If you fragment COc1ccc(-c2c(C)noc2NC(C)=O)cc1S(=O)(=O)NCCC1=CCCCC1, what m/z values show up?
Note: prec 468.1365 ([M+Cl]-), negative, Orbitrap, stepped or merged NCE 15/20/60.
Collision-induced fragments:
#1 pic 41.9980 intensité 15 [CNO-]
#2 pic 63.9618 intensité 5 [O2S-]
#3 pic 64.9697 intensité 5 [HO2S-]
#4 pic 79.9568 intensité 5 [O3S-]
#5 pic 108.0210 intensité 18
#6 pic 130.0654 intensité 4
#7 pic 145.0522 intensité 4
#8 pic 155.9878 intensité 28
#9 pic 156.9956 intensité 11
#10 pic 187.0505 intensité 4
#11 pic 188.0583 intensité 6
#12 pic 194.0271 intensité 18 [C9H8NO2S-]
#13 pic 305.0956 intensité 22
#14 pic 315.1164 intensité 12
#15 pic 347.1438 intensité 3
#16 pic 390.1489 intensité 20 [C19H24N3O4S-]
#17 pic 432.1599 intensité 100
